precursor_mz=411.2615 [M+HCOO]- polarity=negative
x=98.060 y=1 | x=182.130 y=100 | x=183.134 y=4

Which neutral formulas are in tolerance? C19H34N4O3 (+0.6 ppm), C17H36F2N4S (+1.2 ppm), C16H35FN4O4 (-2.6 ppm), C17H39N2O4P (-4.0 ppm), C17H33F3N4O (+7.2 ppm); 19 CHNOPSFCl formulas within 10 ppm
Which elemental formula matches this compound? C19H34N4O3
Formula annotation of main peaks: 182.130 C9H16N3O-
Any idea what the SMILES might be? CC(C)CC1OCCCC1NC(=O)N1CCN(CC(=O)NC2CC2)CC1
Instrument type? Bruker timsTOF Pro 2
Collision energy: 40 eV
Collision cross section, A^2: 205.6
